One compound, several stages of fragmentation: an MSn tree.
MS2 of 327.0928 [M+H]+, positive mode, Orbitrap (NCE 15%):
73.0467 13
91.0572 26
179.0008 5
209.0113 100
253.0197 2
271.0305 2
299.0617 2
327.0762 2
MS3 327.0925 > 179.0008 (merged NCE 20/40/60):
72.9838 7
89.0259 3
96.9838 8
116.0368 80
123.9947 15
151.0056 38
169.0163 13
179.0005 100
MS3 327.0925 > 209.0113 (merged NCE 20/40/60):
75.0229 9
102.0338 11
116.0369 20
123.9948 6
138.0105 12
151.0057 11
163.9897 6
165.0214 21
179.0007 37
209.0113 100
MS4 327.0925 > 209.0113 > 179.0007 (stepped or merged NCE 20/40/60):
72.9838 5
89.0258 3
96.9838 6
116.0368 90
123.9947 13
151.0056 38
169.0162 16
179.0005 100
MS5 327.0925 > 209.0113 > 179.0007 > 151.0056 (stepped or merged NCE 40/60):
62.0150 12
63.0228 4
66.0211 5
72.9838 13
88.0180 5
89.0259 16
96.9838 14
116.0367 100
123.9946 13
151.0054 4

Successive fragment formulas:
C14H20ClN2O3Si+ -(C6H16O2Si)-> C8H4ClN2O+
C14H20ClN2O3Si+ -(C5H14OSi)-> C9H6ClN2O2+ -(CH2O)-> C8H4ClN2O+ -(CO)-> C7H4ClN2+
Formula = C14H19ClN2O3Si
Smiles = C[Si](C)(C)CCOCn1ccc2c(Cl)c(C(=O)O)cnc21
